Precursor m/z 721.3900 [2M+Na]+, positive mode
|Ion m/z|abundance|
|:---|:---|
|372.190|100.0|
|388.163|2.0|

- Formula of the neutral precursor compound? C18H27N3O4
- Major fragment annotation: 372.190 C18H27N3NaO4+
- Instrument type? Bruker timsTOF Pro 2
- CE: stepped 20/40/60 eV
- Collision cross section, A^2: 256.9
